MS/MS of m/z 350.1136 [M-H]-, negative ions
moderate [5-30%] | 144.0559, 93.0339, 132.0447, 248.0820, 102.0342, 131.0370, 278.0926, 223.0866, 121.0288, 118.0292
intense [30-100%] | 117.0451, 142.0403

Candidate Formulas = C19H17N3O4 (-2.9 ppm), C10H19FN7O4P (-3.2 ppm), C10H24F2N3O4PS (+4.4 ppm), C13H22ClF4NO3 (-4.4 ppm); 37 CHNOPSFCl formulas within 5 ppm
Formula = C19H17N3O4
Fragments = 248.0820 C15H10N3O-, 144.0559 C8H6N3-, 142.0403 C8H4N3-, 132.0447 C8H6NO-, 93.0339 C6H5O-
Groups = ester, benzene ring, pyrimidine
Smiles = CCOC(=O)c1nc(NCc2ccc3c(c2)OCO3)c2ccccc2n1
Name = ETHYL 4-{[(2H-1,3-BENZODIOXOL-5-YL)METHYL]AMINO}QUINAZOLINE-2-CARBOXYLATE
Instrument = Orbitrap ID-X
Collision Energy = NCE 60%
